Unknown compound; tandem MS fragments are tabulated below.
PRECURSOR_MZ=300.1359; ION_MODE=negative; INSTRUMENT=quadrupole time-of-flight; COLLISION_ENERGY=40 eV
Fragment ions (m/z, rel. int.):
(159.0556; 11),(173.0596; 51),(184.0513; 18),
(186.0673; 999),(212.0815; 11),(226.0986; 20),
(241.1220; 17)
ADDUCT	[M-H]-
FORMULA	C16H19N3O3
NAME	rac-(3R,4R)-1-(6-methoxy-3-methylquinoxalin-2-yl)-4-methylpyrrolidine-3-carboxylic acid
SMILES	OC(=O)C1CN(c2nc3ccc(OC)cc3nc2C)CC1C
